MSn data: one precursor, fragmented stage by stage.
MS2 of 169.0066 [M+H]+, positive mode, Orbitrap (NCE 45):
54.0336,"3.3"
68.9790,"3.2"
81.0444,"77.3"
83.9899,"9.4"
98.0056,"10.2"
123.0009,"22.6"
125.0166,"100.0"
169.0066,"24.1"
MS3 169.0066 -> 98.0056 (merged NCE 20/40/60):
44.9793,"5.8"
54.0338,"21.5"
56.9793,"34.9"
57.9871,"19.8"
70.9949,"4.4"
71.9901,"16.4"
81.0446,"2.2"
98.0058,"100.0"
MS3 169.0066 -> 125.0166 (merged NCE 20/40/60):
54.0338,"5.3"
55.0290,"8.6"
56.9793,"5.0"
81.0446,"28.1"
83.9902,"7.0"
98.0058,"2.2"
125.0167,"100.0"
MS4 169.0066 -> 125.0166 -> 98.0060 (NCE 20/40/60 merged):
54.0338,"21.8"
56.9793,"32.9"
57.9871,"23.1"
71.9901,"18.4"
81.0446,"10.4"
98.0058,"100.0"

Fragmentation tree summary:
C6H5N2O2S+ -(CO2)-> C5H5N2S+ -(CHN)-> C4H4NS+
Q: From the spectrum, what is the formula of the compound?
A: C6H4N2O2S
Q: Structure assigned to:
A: IMIDAZO[2,1-B]THIAZOLE-2-CARBOXYLIC ACID
Q: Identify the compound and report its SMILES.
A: n1ccn2cc(C(=O)O)sc12
